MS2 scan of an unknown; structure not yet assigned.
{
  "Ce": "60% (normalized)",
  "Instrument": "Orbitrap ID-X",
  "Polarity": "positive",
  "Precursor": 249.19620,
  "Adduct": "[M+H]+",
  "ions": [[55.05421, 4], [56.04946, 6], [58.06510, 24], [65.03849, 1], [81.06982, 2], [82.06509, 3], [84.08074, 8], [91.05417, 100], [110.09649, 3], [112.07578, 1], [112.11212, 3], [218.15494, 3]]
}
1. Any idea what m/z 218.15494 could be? C14H20NO+
2. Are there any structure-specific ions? 91.05417 = benzyl/tropylium, 84.08074 = tetrahydropyridinium (piperidine type)
3. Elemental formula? C15H24N2O
4. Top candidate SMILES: c1ccccc1COC1CCN(CCNC)CC1
